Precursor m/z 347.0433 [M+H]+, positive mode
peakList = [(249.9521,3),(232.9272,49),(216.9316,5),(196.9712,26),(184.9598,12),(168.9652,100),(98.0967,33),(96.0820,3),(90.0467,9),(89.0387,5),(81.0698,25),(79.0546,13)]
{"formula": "C13H19BrN2O2S", "precursor_ion": "C13H20BrN2O2S+", "rdbe": "5", "smiles": "Cc1ccc(S(=O)(=O)NC2CCCCC2N)c(Br)c1", "instrument": "Bruker timsTOF Pro 2", "collision_energy": "40 eV", "ccs": "170.5"}
